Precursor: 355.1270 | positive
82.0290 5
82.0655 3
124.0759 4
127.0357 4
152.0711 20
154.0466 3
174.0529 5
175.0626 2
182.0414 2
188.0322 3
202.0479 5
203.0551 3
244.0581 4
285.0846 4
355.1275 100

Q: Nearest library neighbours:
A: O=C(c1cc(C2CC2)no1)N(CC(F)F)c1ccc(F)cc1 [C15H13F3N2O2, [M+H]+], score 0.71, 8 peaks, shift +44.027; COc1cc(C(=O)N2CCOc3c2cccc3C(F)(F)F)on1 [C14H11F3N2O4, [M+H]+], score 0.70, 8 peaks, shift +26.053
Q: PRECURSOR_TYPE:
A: [M+H]+
Q: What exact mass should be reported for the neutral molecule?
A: 354.1191
Q: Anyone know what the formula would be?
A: C17H17F3N2O3
Q: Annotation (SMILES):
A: Cc1noc(C(C)C)c1C(=O)N1CCOc2c1cccc2C(F)(F)F
Q: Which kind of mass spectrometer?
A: Bruker timsTOF Pro 2
Q: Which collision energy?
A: stepped 20/40/60 eV
Q: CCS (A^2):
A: 175.6
